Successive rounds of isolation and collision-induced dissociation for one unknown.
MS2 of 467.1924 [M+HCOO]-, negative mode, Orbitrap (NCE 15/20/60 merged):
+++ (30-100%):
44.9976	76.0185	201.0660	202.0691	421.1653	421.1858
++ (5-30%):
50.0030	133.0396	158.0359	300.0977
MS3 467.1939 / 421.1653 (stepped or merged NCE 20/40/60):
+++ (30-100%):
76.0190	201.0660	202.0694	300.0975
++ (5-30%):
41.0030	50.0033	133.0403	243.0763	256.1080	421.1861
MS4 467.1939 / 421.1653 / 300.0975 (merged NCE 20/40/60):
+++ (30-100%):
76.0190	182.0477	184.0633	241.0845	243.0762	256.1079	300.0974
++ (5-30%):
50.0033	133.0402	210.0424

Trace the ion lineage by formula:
C24H27N4O6-, minus CH4NO gives C23H23N3O5-
- Identify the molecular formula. C23H26N4O4
- Name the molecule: N-CYCLOHEPTYL-1-(4-METHOXYPHENYL)-3-METHYL-2,4-DIOXO-1H,2H,3H,4H-PYRIDO[2,3-D]PYRIMIDINE-6-CARBOXAMIDE
- Structural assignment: c12ncc(C(=O)NC3CCCCCC3)cc1c(=O)n(C)c(=O)n2-c1ccc(OC)cc1
